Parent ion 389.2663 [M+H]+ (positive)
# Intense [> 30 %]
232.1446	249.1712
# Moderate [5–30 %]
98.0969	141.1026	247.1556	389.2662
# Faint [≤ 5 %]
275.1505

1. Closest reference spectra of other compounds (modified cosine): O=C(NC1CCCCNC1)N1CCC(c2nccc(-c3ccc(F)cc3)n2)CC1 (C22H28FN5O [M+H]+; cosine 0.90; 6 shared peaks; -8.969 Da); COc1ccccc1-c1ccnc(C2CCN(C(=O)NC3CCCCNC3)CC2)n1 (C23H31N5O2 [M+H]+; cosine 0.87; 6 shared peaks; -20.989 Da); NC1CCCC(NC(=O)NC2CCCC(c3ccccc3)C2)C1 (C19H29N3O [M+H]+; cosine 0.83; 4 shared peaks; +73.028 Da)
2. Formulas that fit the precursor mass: C12H34ClFN10O (+0.2 ppm), C20H32N6O2 (+0.9 ppm), C25H34F2O (+3.2 ppm), C15H32F4N6O (+4.3 ppm), C14H34F2N6O4 (-5.0 ppm); 31 CHNOPSFCl formulas within 10 ppm
3. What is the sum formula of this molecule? C20H32N6O2
4. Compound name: N-(azepan-3-yl)-4-[4-(morpholin-4-yl)pyrimidin-2-yl]piperidine-1-carboxamide
5. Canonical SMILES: N1(c2ccnc(C3CCN(C(=O)NC4CCCCNC4)CC3)n2)CCOCC1
6. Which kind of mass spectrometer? Bruker timsTOF Pro 2
7. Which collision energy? 20/40/60 eV combined
8. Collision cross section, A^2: 204.6
